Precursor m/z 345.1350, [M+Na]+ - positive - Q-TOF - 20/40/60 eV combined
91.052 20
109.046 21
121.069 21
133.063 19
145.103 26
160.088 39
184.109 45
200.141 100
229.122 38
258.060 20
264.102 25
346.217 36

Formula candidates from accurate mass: C15H22N4O2S (-1.8 ppm), C13H16F2N8 (-2.5 ppm), C15H19F5N2 (-3.3 ppm), C12H23ClF4N2O (+7.1 ppm), C12H21ClF2N6 (-8.2 ppm); 39 CHNOPSFCl formulas within 10 ppm
What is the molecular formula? C15H22N4O2S
Exercise: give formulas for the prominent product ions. 264.102 C12H19NNaO2S+, 200.141 C12H19NNa+, 184.109 C11H15NNa+
Please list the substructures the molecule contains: sulfonamide; benzene ring
Which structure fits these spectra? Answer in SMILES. n1cc(S(=O)(=O)NC(c2ccccc2C)C(C)(C)C)n(C)n1
